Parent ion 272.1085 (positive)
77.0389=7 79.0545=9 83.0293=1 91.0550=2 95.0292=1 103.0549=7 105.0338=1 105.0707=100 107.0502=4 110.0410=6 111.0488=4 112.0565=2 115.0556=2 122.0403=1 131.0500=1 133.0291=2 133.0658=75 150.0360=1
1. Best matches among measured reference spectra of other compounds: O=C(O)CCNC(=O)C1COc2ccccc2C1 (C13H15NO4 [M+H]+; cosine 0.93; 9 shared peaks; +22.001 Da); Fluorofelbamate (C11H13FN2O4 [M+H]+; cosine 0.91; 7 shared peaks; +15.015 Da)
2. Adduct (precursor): [M+H]+
3. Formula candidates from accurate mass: C10H22ClNO3S (+1.2 ppm), C16H14FNO2 (+1.4 ppm), C11H17F4NS (-2.1 ppm), C8H19ClFN5S (-7.9 ppm), C11H17N3O3S (+8.0 ppm); 24 CHNOPSFCl formulas within 10 ppm
4. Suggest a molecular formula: C16H14FNO2
5. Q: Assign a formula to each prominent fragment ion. 110.0410 C6H5FN+, 79.0545 C6H7+, 77.0389 C6H5+
6. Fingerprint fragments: 77.0389 = phenyl
7. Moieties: amide, benzene ring, aryl fluoride
8. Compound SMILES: O=C(Nc1ccc(F)cc1)C1CCOc2ccccc21
9. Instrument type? Bruker timsTOF Pro 2
10. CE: 40 eV
11. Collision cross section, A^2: 160.7
